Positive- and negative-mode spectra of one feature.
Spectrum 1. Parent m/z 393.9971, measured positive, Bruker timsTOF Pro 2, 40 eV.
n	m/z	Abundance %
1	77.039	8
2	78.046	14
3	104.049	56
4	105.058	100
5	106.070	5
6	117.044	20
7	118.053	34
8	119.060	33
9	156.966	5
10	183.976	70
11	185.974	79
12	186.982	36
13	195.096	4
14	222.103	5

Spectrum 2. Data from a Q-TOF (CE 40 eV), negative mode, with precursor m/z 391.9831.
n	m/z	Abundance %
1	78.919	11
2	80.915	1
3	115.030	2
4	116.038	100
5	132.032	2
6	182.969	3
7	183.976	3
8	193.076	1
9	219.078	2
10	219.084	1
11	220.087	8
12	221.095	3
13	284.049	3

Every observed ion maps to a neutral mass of 392.9898 from 393.9971 as [M+H]+, 392.9904 from 391.9831 as [M-H]-.
Formula: C14H12BrN5O2S
Fragments: from the [M+H]+ precursor, 183.976 C7H7BrN+; 105.058 C7H7N+; 104.049 C7H6N+; 78.046 C6H6+; 77.039 C6H5+
Smiles: Cc1cc(NS(=O)(=O)c2cccc(-n3cnnn3)c2)ccc1Br
